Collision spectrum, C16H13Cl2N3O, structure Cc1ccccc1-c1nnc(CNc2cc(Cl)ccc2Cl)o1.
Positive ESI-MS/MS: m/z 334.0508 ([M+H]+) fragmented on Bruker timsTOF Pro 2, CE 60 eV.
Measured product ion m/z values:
peaks <- data.frame(peak_mz = c(75.023, 91.055, 102.035, 111.000, 119.050, 125.003, 138.011, 139.019, 145.969, 173.988),
  intensity = c(6, 35, 16, 50, 36, 5, 18, 19, 10, 100),
  annotation = c("C6H3+", "C7H7+", "C7H4N+", "C6H4Cl+", NA, NA, "C7H5ClN+", NA, "C6H4Cl2+", "C7H6Cl2N+"))
CCS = 174.3
